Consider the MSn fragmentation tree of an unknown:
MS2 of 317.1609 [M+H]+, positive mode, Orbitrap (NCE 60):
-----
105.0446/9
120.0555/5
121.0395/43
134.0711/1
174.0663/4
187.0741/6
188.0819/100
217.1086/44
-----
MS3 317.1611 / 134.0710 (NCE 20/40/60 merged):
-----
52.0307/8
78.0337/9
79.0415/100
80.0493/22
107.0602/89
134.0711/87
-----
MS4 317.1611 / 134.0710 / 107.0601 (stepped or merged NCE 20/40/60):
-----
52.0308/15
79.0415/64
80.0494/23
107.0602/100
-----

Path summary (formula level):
C16H21N4O3+, minus C9H13NO3 gives C7H8N3+, minus CHN gives C6H7N2+
{"formula": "C16H20N4O3", "smiles": "CC(C)(C)OC(=O)N1CC(Cc2nc(-c3ccncc3)no2)C1"}
